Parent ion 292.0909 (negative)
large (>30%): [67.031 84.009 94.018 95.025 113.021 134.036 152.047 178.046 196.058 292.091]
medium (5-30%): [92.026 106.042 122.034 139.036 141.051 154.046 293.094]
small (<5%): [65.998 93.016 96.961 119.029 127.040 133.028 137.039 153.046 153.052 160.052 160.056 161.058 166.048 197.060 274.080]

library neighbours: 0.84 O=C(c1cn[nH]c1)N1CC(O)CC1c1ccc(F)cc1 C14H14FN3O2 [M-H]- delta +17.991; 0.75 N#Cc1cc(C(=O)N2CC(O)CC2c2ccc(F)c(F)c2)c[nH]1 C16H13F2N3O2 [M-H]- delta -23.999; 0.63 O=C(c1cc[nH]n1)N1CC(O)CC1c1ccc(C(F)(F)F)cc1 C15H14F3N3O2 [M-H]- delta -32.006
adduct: [M-H]-
neutral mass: 293.0976
candidate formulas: C7H13F2N9S (-0.3 ppm), C14H13F2N3O2 (+2.0 ppm), C9H16FN5O3S (+8.1 ppm), C7H18F3N5S2 (+8.9 ppm), C20H11N3 (+9.8 ppm); 33 CHNOPSFCl formulas within 10 ppm
formula: C14H13F2N3O2
groups: amide; alcohol; benzene ring; pyrrolidine; pyrazole; aryl fluoride
smiles: O=C(c1cn[nH]c1)N1CC(O)CC1c1ccc(F)c(F)c1
instrument: Bruker timsTOF Pro 2
collision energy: 40 eV
ccs: 169.0
